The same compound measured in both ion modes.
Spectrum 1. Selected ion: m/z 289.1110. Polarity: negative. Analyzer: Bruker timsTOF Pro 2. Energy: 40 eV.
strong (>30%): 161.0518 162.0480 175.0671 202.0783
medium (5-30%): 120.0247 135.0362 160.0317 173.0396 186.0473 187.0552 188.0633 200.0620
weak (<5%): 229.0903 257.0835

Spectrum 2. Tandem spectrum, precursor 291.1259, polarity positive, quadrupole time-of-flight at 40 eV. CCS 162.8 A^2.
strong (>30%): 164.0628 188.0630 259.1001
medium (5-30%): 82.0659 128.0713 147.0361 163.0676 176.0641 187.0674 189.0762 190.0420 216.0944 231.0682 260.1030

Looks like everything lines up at 290.1183 from 289.1110 as [M-H]-; 290.1186 from 291.1259 as [M+H]+ neutral.
Formula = C14H15FN4O2
Fragments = from the [M+H]+ precursor, 259.1001 C13H12FN4O+; 216.0944 C12H11FN3+; 188.0630 C10H7FN3+; 164.0628 C8H7FN3+; 147.0361 C8H4FN2+
Smiles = COC(=O)N1CCC(Nc2ncnc3ccc(F)cc23)C1
